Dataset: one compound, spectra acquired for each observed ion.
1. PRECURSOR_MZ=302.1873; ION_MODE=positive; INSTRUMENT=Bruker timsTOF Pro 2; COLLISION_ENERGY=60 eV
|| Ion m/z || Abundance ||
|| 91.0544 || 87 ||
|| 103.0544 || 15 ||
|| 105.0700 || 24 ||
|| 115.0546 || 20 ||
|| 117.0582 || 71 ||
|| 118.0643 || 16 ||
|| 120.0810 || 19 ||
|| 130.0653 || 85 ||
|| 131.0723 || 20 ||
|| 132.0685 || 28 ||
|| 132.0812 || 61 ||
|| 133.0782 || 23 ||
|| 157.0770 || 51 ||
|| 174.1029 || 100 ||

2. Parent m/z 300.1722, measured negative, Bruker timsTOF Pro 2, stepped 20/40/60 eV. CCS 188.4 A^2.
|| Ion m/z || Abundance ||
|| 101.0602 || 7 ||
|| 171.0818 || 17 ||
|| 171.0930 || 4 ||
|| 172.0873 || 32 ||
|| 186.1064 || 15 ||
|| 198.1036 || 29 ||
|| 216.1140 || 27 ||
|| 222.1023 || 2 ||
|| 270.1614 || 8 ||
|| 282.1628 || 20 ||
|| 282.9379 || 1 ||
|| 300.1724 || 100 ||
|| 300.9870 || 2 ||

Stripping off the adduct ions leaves 301.1800 from 302.1873 as [M+H]+, 301.1795 from 300.1722 as [M-H]-.
{"formula": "C17H23N3O2", "fragments": "from the [M+H]+ precursor, 174.1029 C10H12N3+, 157.0770 C10H9N2+, 91.0544 C7H7+", "smiles": "Cc1ccccc1-c1cc(NC(=O)CC(C)C)n(CCO)n1"}
